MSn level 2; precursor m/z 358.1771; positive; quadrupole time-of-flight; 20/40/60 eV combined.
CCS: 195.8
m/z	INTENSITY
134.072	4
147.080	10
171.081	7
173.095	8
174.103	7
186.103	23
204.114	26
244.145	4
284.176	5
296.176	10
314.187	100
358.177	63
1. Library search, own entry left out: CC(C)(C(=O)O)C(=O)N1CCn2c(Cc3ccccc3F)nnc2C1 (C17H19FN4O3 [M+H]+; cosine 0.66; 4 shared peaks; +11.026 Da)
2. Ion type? [M+H]+
3. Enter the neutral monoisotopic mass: 357.1689
4. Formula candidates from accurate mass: C10H25FN7O4P (+2.4 ppm), C19H23N3O4 (+2.7 ppm), C10H28N7O3PS (-3.8 ppm), C16H27ClF3NO2 (+4.4 ppm), C13H24N7O3P (+5.6 ppm); 53 CHNOPSFCl formulas within 10 ppm
5. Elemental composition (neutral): C19H23N3O4
6. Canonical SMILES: [nH]1c(C2CCCO2)nc2cc(NC(=O)C(C(=O)O)C3CCCC3)ccc12
